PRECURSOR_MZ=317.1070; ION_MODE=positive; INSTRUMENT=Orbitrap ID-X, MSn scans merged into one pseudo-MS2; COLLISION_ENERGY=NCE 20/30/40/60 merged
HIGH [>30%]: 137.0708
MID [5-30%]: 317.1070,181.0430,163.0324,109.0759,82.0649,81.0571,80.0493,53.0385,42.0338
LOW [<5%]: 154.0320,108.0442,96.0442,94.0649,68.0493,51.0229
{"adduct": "[M+H]+", "formula": "C15H16N4O2S", "smiles": "COc1ncc(Cn2cnc3sc(C)c(C)c3c2=O)c(C)n1"}
